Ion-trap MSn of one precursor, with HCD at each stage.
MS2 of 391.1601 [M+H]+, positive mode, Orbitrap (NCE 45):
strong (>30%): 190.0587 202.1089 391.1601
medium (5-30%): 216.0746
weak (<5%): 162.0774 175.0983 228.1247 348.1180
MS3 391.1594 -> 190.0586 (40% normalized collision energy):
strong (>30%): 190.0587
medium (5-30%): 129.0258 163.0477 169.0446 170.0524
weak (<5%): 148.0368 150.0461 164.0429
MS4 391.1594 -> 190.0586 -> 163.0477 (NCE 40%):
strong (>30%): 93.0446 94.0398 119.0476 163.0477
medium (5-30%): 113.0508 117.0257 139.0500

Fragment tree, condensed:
C17H18F3N8+ -(C10H11N5)-> C7H7F3N3+ -(CHN)-> C6H6F3N2+
Elemental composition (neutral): C17H17F3N8. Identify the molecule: 9-cyclopropyl-6-{4-[4-(trifluoromethyl)pyrimidin-2-yl]piperazin-1-yl}-9H-purine. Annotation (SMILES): FC(F)(F)c1ccnc(N2CCN(c3ncnc4c3ncn4C3CC3)CC2)n1.
